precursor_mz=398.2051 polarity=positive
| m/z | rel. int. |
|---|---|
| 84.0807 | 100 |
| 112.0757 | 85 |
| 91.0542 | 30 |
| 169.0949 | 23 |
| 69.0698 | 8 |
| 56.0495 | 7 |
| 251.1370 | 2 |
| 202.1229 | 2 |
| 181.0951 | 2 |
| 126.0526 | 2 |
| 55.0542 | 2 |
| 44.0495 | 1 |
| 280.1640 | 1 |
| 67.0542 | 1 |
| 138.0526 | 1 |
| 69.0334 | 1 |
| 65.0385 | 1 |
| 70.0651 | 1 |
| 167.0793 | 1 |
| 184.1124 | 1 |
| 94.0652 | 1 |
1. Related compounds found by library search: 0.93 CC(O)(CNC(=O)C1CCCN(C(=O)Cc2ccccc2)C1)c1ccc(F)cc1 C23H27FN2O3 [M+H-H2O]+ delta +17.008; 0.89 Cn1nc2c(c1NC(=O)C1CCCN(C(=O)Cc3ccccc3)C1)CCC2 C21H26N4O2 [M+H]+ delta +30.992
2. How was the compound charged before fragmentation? [M+H]+
3. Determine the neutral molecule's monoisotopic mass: 397.1977
4. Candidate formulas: C20H26F3N3O2 (+0.3 ppm), C15H29F6N3S (-2.1 ppm), C23H25F2N3O (+3.2 ppm); 37 CHNOPSFCl formulas within 5 ppm
5. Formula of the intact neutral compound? C20H26F3N3O2
6. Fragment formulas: 112.0757 C6H10NO+, 91.0542 C7H7+, 84.0807 C5H10N+
7. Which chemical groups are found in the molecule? amide, tertiary amine, benzene ring, piperidine, piperazine, trifluoromethyl
8. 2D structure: O=C(Cc1ccccc1)N1CCCC(C(=O)N2CCN(CC(F)(F)F)CC2)C1
9. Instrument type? Orbitrap ID-X
10. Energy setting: 60% (normalized)
